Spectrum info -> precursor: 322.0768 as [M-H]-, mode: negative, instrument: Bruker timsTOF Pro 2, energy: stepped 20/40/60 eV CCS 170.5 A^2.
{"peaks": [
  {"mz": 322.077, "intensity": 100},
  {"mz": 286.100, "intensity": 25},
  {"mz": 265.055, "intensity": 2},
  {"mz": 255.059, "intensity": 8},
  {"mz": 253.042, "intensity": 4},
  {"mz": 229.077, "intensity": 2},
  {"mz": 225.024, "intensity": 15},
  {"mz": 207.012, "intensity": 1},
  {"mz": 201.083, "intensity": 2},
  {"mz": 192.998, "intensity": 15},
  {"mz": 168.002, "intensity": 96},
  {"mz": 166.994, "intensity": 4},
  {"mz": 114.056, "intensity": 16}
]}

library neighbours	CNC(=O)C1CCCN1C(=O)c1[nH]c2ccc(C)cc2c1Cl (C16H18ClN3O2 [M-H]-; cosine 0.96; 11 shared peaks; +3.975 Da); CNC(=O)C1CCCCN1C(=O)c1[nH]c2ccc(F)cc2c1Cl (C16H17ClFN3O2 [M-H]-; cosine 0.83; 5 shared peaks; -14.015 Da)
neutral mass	323.0837
formula	C15H15ClFN3O2
smiles	CNC(=O)C1CCCN1C(=O)c1[nH]c2ccc(F)cc2c1Cl
